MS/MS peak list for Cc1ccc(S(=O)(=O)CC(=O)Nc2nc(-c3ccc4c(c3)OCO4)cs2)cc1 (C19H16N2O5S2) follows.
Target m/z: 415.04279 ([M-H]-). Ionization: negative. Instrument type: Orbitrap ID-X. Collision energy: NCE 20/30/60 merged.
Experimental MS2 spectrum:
+++ [> 30 %]: m/z 63.96184 [O2S-], 78.98529 [CH3O2S-], 169.03202 [C8H9O2S-]
++ [5–30 %]: m/z 195.01124 [C9H7O3S-], 219.02240 [C10H7N2O2S-], 415.04216 [C19H15N2O5S2-]
